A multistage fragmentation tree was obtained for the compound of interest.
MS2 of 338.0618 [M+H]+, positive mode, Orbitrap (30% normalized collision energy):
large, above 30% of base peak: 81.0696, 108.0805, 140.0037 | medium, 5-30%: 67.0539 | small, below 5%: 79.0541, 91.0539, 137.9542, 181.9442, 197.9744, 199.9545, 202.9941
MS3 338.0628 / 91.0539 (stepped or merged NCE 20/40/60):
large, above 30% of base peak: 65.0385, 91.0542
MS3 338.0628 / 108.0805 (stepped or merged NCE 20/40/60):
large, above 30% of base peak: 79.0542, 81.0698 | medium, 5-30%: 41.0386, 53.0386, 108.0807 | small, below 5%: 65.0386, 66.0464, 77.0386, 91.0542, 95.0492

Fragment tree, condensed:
C14H16N3O3S2+, minus C7H9N3O3S2 gives C7H7+
C14H16N3O3S2+, minus C7H6N2O3S2 gives C7H10N+
What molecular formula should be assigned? C14H15N3O3S2
Enter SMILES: CS(=O)(=O)c1sccc1-c1noc(C2(C#N)CCCCC2)n1
